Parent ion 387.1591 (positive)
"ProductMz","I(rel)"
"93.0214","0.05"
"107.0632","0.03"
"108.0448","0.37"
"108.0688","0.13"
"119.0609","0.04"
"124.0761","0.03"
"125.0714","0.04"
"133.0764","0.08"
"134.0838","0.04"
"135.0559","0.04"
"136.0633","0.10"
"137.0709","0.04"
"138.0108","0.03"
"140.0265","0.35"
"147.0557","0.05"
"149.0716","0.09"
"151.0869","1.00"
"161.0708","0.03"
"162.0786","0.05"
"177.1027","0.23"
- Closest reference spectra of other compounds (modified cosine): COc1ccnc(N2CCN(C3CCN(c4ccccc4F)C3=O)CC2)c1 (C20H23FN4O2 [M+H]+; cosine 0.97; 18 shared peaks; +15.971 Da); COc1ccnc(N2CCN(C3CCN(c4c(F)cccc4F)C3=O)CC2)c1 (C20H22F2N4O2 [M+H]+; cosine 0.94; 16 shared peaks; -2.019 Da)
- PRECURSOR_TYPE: [M+H]+
- What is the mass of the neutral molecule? 386.1510
- Write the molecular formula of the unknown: C20H23ClN4O2
- Give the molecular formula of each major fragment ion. 151.0869 C8H11N2O+; 140.0265 C7H7ClN+; 108.0448 C6H6NO+
- Name: 1-(2-chlorophenyl)-3-[4-(4-methoxypyridin-2-yl)piperazin-1-yl]pyrrolidin-2-one
- Resolved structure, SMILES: COc1ccnc(N2CCN(C3CCN(c4ccccc4Cl)C3=O)CC2)c1
- Which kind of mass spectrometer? Bruker timsTOF Pro 2
- Which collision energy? 60 eV
- Collision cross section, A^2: 189.1
